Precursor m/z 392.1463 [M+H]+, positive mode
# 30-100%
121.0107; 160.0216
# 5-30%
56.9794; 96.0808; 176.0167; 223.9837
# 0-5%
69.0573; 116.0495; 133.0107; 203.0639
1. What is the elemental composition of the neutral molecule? C19H25N3O2S2
2. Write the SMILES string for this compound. O=S(=O)(c1cnc(-c2ccccc2)s1)N1CCCC(N2CCCC2)CC1
3. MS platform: Orbitrap ID-X
4. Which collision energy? NCE 60
